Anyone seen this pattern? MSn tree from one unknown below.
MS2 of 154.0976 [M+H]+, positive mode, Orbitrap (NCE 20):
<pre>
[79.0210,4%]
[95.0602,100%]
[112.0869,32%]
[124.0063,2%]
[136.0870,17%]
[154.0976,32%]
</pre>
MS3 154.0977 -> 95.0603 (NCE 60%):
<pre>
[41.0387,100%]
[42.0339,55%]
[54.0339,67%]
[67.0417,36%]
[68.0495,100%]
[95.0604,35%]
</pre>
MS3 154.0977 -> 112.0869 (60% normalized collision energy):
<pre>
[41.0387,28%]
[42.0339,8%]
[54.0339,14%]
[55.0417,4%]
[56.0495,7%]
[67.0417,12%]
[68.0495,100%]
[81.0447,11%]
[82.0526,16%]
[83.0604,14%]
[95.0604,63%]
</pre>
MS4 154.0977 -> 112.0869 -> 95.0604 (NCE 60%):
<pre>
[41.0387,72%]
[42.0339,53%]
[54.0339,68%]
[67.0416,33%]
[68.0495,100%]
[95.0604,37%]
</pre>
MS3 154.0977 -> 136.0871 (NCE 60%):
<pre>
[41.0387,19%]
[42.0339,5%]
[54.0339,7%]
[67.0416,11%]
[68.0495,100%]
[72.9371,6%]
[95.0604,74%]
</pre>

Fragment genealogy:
C7H12N3O+ -(C2H5NO)-> C5H7N2+
C7H12N3O+ -(C2H2O)-> C5H10N3+ -(H3N)-> C5H7N2+
C7H12N3O+ -(H2O)-> C7H10N3+
Formula	C7H11N3O
Np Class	Alkaloids; Histidine alkaloids; Imidazole alkaloids
Smiles	CC(=O)NCCc1cnc[nH]1
Name	N-Acetylhistamine
